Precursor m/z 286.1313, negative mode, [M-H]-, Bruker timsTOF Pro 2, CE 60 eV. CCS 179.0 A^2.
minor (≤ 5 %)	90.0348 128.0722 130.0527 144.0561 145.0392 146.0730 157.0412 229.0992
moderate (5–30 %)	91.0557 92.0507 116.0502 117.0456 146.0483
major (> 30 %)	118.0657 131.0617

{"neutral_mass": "287.1382", "precursor_ion": "C14H16N5O2-", "fragments": "118.0657 C8H8N-, 116.0502 C8H6N-, 91.0557 C7H7-", "formula": "C14H17N5O2", "rdbe": "9", "groups": "amide, benzene ring", "smiles": "O=C(Nc1cccc(Cc2nn[nH]n2)c1)C1CCCCO1", "name": "N-{3-[(2H-1,2,3,4-tetrazol-5-yl)methyl]phenyl}oxane-2-carboxamide"}
